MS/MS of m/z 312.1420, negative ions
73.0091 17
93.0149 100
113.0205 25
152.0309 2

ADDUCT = [M-H]-
FORMULA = C16H21F2NO3
FRAGMENTS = 113.0205 C6H3F2-; 93.0149 C6H2F-
RDBE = 6
SMILES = CCOC1CC(CO)(NC(=O)c2cc(F)ccc2F)C1(C)C
NAME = N-[3-ethoxy-1-(hydroxymethyl)-2,2-dimethylcyclobutyl]-2,5-difluorobenzamide
INSTRUMENT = Bruker timsTOF Pro 2
COLLISION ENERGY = 60 eV
CCS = 173.7
